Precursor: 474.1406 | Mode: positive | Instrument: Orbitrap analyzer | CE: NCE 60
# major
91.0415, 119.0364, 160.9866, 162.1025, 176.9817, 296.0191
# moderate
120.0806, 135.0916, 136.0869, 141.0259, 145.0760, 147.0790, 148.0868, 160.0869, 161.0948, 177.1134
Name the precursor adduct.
[M+H]+
Which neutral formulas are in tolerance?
C22H21F2N5O3S (0.0 ppm), C22H19ClF3N7 (-2.0 ppm), C19H28ClN5O3S2 (+2.4 ppm), C25H15N9O2 (-3.3 ppm); 162 CHNOPSFCl formulas within 5 ppm
Anyone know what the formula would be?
C22H21F2N5O3S
Key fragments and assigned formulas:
296.0191 C13H8F2NO3S+; 176.9817 C6H3F2O2S+; 162.1025 C9H12N3+; 160.9866 C6H3F2OS+; 148.0868 C8H10N3+; 147.0790 C8H9N3+; 136.0869 C7H10N3+; 120.0806 C8H10N+
What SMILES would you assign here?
Nc1nccc(C2CCCN(C(=O)c3cccc(NS(=O)(=O)c4ccc(F)c(F)c4)c3)C2)n1
